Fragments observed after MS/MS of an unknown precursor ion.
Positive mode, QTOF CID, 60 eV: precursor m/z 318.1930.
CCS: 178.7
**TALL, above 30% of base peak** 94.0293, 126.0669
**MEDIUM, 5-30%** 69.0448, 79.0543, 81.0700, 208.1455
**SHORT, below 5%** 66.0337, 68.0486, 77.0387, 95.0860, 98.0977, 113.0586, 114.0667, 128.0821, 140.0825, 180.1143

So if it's [M+H]+, the molecule itself is 318.1930 - 1.0073 = 317.1857 Da.
Accurate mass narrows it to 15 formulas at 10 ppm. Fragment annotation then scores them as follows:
C16H23N5O2 +1.7 ppm, 100%
C13H24FN5O3 -1.9 ppm, 100%
C14H28N3O3P -3.5 ppm, 100%
Tie-break: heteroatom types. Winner C16H23N5O2 (+1.7 ppm, RDBE 8); runner-up C13H24FN5O3 needs more element kinds.
Reading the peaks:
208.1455 C11H18N3O+, loss of C5H6N2O
128.0821 C5H10N3O+, loss of C11H14N2O
126.0669 C5H8N3O+, loss of C11H16N2O
94.0293 C5H4NO+, loss of C11H20N4O
81.0700 C6H9+, loss of C10H15N5O2
79.0543 C6H7+, loss of C10H17N5O2
66.0337 C4H4N+, loss of C12H20N4O2
Substructures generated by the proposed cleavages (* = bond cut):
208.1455 *C1CCCCC1Cc1nn(C)c(=O)n1C
128.0821 *Cc1nn(C)c(=O)n1C
126.0669 *Cc1nn(C)c(=O)n1C
94.0293 *C(=O)c1ccc[nH]1
The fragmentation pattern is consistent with Cn1nc(CC2CCCCC2NC(=O)c2ccc[nH]2)n(C)c1=O, formula C16H23N5O2.
